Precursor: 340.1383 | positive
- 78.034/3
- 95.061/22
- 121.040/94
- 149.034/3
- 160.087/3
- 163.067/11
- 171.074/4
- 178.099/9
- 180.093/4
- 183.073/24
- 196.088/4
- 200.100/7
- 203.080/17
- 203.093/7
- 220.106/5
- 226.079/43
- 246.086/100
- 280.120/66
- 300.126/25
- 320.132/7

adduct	[M+H]+
formula	C15H16F3N5O
fragments	300.126 C15H15FN5O+; 280.120 C15H14N5O+; 246.086 C10H11F3N3O+; 226.079 C10H10F2N3O+; 203.080 C9H10F3N2+; 183.073 C9H9F2N2+; 163.067 C9H8FN2+; 121.040 C6H5N2O+
name	1-(pyridin-3-yl)-3-{[2-(trifluoromethyl)-5H,6H,7H,8H-imidazo[1,2-a]pyridin-6-yl]methyl}urea
smiles	O=C(NCC1CCc2nc(C(F)(F)F)cn2C1)Nc1cccnc1
instrument	Bruker timsTOF Pro 2
collision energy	40 eV
ccs	170.7
